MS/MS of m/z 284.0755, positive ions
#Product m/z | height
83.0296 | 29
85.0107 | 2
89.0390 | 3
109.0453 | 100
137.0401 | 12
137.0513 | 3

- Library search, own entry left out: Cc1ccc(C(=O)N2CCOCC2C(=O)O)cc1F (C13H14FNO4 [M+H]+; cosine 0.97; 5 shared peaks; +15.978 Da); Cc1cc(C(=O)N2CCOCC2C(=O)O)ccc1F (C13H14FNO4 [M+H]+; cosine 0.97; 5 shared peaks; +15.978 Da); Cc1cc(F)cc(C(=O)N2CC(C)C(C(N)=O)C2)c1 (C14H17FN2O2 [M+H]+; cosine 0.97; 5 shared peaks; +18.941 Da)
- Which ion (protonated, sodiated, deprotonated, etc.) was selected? [M+H]+
- Neutral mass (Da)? 283.0678
- Possible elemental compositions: C13H14FNO3S (+1.3 ppm), C11H16F3NS2 (+2.1 ppm), C16H13NO2S (+5.4 ppm), C13H9N5O3 (-8.2 ppm); 33 CHNOPSFCl formulas within 10 ppm
- Chemical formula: C13H14FNO3S
- Assign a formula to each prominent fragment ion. 137.0401 C8H6FO+, 109.0453 C7H6F+, 89.0390 C7H5+
- Any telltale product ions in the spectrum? 109.0453 = fluorobenzyl
- Identify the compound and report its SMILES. Cc1ccc(C(=O)NC2(C(=O)O)CCSC2)cc1F
- MS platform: Bruker timsTOF Pro 2
- Energy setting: 60 eV
- Collision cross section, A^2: 159.4
